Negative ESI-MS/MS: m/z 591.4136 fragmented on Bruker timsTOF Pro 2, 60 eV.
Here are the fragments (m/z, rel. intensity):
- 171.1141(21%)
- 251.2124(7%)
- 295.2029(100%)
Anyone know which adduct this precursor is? [2M-H]-
Give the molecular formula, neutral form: C16H28N2O3
Can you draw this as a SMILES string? CCC(C(=O)O)N1CCN(C(=O)CC2CCCCC2)CC1
